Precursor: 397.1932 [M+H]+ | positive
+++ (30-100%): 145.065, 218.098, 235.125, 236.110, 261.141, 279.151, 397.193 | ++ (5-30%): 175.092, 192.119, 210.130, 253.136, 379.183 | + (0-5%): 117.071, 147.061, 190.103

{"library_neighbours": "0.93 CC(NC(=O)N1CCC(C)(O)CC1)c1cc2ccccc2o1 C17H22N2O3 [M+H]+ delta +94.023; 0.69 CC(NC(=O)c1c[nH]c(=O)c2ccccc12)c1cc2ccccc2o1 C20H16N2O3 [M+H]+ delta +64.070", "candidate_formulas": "C17H30ClF5O2 (+1.2 ppm), C23H25FN2O3 (+2.5 ppm), C13H29FN8OS2 (-7.7 ppm); 90 CHNOPSFCl formulas within 10 ppm", "formula": "C23H25FN2O3", "fragments": "379.183 C23H24FN2O2+; 279.151 C15H20FN2O2+; 261.141 C15H18FN2O+; 253.136 C13H18FN2O2+; 236.110 C13H15FNO2+; 235.125 C13H16FN2O+; 218.098 C13H13FNO+; 192.119 C12H15FN+", "neutral_losses": "H2O (water) to 379.183", "smiles": "CC(NC(=O)N1CCC(O)(Cc2ccc(F)cc2)CC1)c1cc2ccccc2o1", "instrument": "Bruker timsTOF Pro 2", "collision_energy": "20 eV", "ccs": "201.2"}
